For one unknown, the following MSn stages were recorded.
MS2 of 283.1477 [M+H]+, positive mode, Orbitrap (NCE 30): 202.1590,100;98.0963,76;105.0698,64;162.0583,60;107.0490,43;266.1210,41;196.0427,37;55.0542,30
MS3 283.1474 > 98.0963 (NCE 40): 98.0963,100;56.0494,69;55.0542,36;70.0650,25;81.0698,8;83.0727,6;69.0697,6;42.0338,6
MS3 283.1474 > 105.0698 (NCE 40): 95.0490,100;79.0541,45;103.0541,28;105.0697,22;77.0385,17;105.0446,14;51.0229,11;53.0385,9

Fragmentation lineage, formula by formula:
C14H23N2O2S+ -(C8H11NO2S)-> C6H12N+
C14H23N2O2S+ -(C6H14N2O2S)-> C8H9+
Question: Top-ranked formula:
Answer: C14H22N2O2S
Question: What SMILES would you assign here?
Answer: CC1CCCCN1S(=O)(=O)c1ccc(CCN)cc1
